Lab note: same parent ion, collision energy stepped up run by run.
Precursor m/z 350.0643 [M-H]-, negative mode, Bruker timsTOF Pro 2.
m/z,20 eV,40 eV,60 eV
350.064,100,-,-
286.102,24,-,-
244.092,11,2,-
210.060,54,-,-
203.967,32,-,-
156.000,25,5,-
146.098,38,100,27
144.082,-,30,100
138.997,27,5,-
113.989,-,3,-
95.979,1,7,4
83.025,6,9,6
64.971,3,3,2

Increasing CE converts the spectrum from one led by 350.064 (C15H16N3O3S2-) to one led by 144.082 (C10H10N-).
Question: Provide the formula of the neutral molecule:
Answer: C15H17N3O3S2
Question: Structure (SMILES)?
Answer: n1cc(S(=O)(=O)N2CCc3cc(C)c(C)cc32)sc1NC(C)=O
